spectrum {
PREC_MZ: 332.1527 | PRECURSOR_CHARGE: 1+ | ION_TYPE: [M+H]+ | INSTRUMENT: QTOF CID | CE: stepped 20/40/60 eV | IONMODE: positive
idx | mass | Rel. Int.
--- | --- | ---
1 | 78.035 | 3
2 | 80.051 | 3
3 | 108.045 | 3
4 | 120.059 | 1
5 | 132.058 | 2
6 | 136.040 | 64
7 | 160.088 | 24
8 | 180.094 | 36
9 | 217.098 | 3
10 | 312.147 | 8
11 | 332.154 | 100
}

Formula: C16H18FN5O2
Smiles: Cn1cccc(C(=O)NCC2CC(F)CN2c2cccnn2)c1=O
